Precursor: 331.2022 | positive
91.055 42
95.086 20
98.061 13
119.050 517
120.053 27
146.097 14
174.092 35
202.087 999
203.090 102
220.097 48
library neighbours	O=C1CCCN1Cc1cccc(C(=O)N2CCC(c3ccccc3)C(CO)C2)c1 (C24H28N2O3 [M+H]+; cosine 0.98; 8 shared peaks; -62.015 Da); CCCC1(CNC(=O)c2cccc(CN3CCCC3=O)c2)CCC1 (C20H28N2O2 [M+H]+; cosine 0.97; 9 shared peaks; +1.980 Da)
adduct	[M+H]+
candidate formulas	C10H28FN6O3P (+1.4 ppm), C19H26N2O3 (+1.8 ppm), C19H26F4 (-6.5 ppm), C16H30N2O3S (-8.5 ppm), C14H24F2N6O (-9.2 ppm); 26 CHNOPSFCl formulas within 10 ppm
formula	C19H26N2O3
diagnostic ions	91.055 = benzyl/tropylium
smiles	CC1(O)CCCN(C(=O)c2cccc(CN3CCCC3=O)c2)CC1
instrument	Bruker timsTOF Pro 2
collision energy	40 eV
ccs	176.7
